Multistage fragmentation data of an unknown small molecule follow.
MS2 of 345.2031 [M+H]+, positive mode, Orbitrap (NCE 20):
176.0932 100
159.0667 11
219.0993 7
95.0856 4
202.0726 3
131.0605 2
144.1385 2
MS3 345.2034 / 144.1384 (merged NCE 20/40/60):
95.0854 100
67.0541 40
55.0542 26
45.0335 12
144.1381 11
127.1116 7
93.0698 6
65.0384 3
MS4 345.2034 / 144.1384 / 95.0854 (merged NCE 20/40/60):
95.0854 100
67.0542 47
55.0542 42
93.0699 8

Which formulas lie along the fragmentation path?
C17H25N6O2+, minus C9H7N5O gives C8H18NO+, minus CH7NO gives C7H11+
1. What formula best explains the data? C17H24N6O2
2. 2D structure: COCCC1(NC(=O)NCc2nc(-c3ccccn3)n[nH]2)CCCC1
